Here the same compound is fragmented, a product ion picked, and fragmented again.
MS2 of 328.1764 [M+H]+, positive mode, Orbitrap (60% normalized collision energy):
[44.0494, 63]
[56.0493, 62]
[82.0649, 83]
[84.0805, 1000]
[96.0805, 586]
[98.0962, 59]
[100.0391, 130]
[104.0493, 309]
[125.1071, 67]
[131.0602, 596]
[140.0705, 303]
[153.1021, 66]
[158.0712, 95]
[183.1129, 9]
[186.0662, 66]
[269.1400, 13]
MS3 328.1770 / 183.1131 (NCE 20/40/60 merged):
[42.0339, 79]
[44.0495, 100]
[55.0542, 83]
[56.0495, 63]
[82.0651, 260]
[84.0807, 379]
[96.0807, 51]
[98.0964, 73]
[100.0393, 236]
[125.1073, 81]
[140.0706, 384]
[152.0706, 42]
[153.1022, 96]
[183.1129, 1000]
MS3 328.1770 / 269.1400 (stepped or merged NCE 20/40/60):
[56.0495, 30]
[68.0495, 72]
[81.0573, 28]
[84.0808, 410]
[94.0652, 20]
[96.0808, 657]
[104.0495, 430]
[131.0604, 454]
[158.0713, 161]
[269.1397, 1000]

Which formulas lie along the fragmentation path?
C17H22N5O2+, minus C8H7N3 gives C9H15N2O2+
C17H22N5O2+, minus C2H5NO gives C15H17N4O+
Q: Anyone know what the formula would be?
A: C17H21N5O2
Q: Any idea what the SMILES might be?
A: CNC(=O)C1CCCCN1C(=O)Cn1cnc(-c2ccccc2)n1
